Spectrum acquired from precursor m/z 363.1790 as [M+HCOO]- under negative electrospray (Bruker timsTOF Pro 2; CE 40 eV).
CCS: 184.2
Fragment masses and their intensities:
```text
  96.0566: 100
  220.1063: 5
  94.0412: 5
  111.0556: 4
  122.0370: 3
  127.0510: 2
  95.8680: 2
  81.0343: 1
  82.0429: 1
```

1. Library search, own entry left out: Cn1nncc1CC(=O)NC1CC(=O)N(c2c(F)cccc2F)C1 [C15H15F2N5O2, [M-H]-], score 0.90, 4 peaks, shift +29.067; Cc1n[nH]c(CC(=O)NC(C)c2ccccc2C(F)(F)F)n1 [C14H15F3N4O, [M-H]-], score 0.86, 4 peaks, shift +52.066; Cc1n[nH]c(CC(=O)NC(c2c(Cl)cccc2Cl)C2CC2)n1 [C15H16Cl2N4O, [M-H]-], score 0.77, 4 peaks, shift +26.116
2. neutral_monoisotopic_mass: 318.1804
3. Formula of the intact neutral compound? C15H22N6O2
4. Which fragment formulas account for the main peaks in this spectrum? 122.0370 C5H4N3O-; 111.0556 C5H7N2O-; 96.0566 C4H6N3-; 94.0412 C4H4N3-
5. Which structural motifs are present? amide; pyrazole
6. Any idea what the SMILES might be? CCn1cc(OC2CCCC2NC(=O)Cc2cnnn2C)cn1
7. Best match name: N-[(1S,2R)-2-[(1-ethyl-1H-pyrazol-4-yl)oxy]cyclopentyl]-2-(1-methyl-1H-1,2,3-triazol-5-yl)acetamide
